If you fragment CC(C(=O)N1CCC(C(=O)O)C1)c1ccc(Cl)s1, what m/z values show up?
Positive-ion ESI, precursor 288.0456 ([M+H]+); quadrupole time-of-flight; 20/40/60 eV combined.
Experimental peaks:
65.039:2[C5H5+] 70.065:8[C4H8N+] 98.060:24[C5H8NO+] 101.015:2 109.011:29[C6H5S+] 110.019:41[C6H6S+] 112.011:4 116.071:52[C5H10NO2+] 142.051:3[C6H8NO3+] 144.988:100[C6H6ClS+] 288.046:33[C12H15ClNO3S+]
